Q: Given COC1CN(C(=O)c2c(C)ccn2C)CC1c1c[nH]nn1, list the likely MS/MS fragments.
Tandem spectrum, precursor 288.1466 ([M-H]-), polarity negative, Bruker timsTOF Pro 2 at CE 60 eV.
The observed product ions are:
78.0342/22
80.0501/29
83.0493/14
91.0299/21
93.0449/15
94.0406/100
94.0660/20
95.0484/35
105.0447/89
106.0277/12
107.0495/14
108.0438/11
118.0417/13
123.0416/24
138.0675/11
138.0712/12
153.0480/10
161.0716/12
162.0656/11
187.0881/10
Collision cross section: 179.8
